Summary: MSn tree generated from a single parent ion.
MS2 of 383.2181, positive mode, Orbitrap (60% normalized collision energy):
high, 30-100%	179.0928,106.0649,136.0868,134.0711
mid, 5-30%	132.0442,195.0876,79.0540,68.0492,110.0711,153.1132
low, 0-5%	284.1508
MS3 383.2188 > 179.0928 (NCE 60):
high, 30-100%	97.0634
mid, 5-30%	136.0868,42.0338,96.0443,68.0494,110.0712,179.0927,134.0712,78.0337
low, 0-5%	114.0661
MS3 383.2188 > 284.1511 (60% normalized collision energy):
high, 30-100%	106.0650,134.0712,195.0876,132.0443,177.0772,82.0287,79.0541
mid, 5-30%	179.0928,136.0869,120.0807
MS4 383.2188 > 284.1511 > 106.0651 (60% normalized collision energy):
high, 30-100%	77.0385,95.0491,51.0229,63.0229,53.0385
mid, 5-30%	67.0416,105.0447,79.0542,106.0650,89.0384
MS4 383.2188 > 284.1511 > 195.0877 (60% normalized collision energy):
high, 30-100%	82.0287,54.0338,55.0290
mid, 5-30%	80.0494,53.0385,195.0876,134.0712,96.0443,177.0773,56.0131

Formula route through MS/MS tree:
C20H27N6O2+ -(C12H16N2O)-> C8H11N4O+
C20H27N6O2+ -(C5H9NO)-> C15H18N5O+ -(C8H10N4O)-> C7H8N+
What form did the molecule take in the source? [M+H]+. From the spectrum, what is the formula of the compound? C20H26N6O2. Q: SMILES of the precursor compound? Cc1nnc2n1CC(NC(=O)Nc1cccc(CN3CCCCC3=O)c1)CC2.
